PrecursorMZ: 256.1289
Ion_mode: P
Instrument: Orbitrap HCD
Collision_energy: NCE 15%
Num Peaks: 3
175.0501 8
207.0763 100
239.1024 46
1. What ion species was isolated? [M+NH4]+
2. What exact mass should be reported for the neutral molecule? 238.0954
3. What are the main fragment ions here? 239.1024 C11H15N2O4+; 207.0763 C10H11N2O3+; 175.0501 C9H7N2O2+
4. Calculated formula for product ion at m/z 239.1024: C11H15N2O4+
5. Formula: C11H14N2O4
6. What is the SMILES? COC(=O)Nc1ccc(C)c(NC(=O)OC)c1
7. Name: Obtucarbamate A
